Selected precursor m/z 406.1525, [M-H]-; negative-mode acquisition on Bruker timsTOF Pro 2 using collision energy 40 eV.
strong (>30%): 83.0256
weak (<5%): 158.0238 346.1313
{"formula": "C21H21N5O4", "smiles": "Cc1nc(C2(NC(=O)c3cc(-c4ccco4)nc4onc(C)c34)CCCCC2)no1"}
